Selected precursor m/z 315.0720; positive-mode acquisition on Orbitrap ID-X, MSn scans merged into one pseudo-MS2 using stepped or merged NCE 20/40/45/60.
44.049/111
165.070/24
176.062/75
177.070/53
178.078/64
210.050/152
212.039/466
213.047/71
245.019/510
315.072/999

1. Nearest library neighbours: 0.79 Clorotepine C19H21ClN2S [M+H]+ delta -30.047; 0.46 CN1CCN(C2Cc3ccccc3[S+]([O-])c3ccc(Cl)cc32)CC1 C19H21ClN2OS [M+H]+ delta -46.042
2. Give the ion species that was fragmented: [M+H]+
3. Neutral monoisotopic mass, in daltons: 314.0644
4. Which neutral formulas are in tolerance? C17H15ClN2S (+0.9 ppm), C9H11ClN8O3 (+1.5 ppm), C15H17ClFO2P (+2.7 ppm), C14H16ClFN2OS (-2.8 ppm); 35 CHNOPSFCl formulas within 5 ppm
5. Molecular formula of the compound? C17H15ClN2S
6. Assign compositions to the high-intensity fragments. 245.019 C14H10ClS+, 213.047 C14H10Cl+, 212.039 C14H9Cl+, 210.050 C14H10S+, 178.078 C14H10+, 177.070 C14H9+, 176.062 C14H8+, 44.049 C2H6N+
7. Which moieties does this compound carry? thioether; benzene ring; aryl chloride
8. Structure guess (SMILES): Clc1ccc2c(c1)C(C1=NCCN1)c1ccccc1CS2
